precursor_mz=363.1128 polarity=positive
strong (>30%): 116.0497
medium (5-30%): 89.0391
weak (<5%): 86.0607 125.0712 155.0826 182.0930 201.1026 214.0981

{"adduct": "[M+H]+", "formula": "C16H18N4O4S", "smiles": "CCc1nnc(C2CN(S(=O)(=O)Cc3cccc(C#N)c3)CCO2)o1", "name": "3-({[2-(5-ethyl-1,3,4-oxadiazol-2-yl)morpholin-4-yl]sulfonyl}methyl)benzonitrile", "instrument": "Bruker timsTOF Pro 2", "collision_energy": "40 eV", "ccs": "181.2"}
